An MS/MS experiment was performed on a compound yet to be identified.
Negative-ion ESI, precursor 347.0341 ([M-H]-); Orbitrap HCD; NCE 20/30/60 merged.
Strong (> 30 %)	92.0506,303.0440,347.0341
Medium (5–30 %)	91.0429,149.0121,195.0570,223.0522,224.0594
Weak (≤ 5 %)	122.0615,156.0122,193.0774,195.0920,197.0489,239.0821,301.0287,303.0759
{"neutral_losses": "CO2 (carbon dioxide) to 303.0440", "formula": "C15H12N2O6S", "smiles": "O=S(=O)(Nc1ccccc1C(=O)O)c1ccc2c(c1)oc(=O)n2C"}
